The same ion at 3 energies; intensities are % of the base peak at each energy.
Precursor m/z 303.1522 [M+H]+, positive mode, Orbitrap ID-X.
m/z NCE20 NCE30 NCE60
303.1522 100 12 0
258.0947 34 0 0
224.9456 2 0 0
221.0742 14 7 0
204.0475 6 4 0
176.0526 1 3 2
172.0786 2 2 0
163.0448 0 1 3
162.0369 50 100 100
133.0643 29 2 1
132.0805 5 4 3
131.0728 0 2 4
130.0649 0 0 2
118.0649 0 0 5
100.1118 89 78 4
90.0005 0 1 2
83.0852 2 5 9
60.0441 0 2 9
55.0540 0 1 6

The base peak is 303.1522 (C17H23N2OS+) when the collision energy is low and 162.0369 (C9H8NS+) when it is high.
Q: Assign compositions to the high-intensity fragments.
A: 258.0947 C15H16NOS+; 221.0742 C11H13N2OS+; 162.0369 C9H8NS+; 100.1118 C6H14N+
Q: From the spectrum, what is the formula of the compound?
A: C17H22N2OS
Q: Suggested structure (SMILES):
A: Cn1cc(SCC(=O)NC2CCCCC2)c2ccccc21
